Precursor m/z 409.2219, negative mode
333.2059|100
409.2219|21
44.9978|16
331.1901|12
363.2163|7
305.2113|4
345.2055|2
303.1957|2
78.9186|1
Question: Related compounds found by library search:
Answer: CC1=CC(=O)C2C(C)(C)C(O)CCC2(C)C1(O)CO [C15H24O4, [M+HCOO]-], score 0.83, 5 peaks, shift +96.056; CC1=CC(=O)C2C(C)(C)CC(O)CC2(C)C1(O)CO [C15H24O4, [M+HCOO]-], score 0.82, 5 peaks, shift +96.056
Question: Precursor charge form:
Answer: [M+HCOO]-
Question: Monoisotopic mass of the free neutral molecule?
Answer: 364.2250
Question: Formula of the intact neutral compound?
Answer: C21H32O5
Question: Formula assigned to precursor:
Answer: C22H33O7-
Question: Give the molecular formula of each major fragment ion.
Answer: 363.2163 C21H31O5-; 333.2059 C20H29O4-; 331.1901 C20H27O4-; 305.2113 C19H29O3-
Question: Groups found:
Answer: ketone; alcohol; steroid-type tetracycle
Question: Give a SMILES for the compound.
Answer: CC12CCC(O)CC1CCC1C2C(=O)CC2(C)C1CCC2(O)C(=O)CO
Question: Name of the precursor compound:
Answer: Tetrahydrocortisone
Question: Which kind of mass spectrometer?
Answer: Orbitrap ID-X
Question: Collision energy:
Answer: NCE 20%
